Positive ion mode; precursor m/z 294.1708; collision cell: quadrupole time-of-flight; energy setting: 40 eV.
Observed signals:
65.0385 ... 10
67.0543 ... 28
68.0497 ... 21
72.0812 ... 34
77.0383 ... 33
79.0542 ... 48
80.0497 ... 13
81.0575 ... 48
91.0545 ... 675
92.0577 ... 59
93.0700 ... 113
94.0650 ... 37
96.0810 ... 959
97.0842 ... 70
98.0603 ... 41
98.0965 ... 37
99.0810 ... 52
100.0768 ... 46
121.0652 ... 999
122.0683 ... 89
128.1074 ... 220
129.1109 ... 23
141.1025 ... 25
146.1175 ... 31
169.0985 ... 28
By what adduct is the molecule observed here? [M+H]+
Which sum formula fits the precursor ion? C16H24NO4+
Can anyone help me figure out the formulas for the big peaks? 128.1074 C7H14NO+; 121.0652 C8H9O+; 99.0810 C6H11O+; 96.0810 C6H10N+; 93.0700 C7H9+; 91.0545 C7H7+; 81.0575 C5H7N+; 79.0542 C6H7+
Motif-indicating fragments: 91.0545 = benzyl/tropylium
Molecular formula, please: C16H23NO4
Can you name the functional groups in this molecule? amide; alcohol; methoxy; benzene ring; piperidine
In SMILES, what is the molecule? C1CC(O)(COC)CCN1C(=O)Cc1ccccc1OC
Name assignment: 1-[4-hydroxy-4-(methoxymethyl)piperidin-1-yl]-2-(2-methoxyphenyl)ethan-1-one
